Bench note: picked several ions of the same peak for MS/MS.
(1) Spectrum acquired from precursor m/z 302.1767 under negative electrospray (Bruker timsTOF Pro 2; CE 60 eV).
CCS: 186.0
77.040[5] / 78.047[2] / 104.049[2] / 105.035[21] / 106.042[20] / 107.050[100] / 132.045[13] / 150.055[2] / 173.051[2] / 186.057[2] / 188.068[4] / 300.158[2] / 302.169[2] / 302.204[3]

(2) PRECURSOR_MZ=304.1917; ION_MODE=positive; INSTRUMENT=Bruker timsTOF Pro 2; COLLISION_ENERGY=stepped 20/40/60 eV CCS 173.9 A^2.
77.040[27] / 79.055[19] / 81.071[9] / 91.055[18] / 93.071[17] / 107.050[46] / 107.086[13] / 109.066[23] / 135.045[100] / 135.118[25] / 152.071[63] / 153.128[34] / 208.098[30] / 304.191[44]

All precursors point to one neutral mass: 303.1840 from 302.1767 as [M-H]-, 303.1844 from 304.1917 as [M+H]+.
Q: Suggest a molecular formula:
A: C18H25NO3
Q: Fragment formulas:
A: from the [M-H]- precursor, 132.045 C8H6NO-, 107.050 C7H7O-, 106.042 C7H6O-, 105.035 C7H5O-, 77.040 C6H5-
Q: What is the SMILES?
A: Cc1ccc(O)cc1C(=O)NC1CCOC2(CCCCC2)C1
